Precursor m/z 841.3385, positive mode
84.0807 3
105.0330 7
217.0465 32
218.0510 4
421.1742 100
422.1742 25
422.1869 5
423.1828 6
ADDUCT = [2M+H]+
NEUTRAL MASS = 420.1661
FORMULA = C22H23F3N2O3
FRAGMENTS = 217.0465 C10H8F3O2+; 105.0330 C7H5O+
SMILES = O=C(NC1CCN(C(=O)c2ccc(COCC(F)(F)F)cc2)CC1)c1ccccc1
INSTRUMENT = Bruker timsTOF Pro 2
COLLISION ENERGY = 20/40/60 eV combined
CCS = 286.3
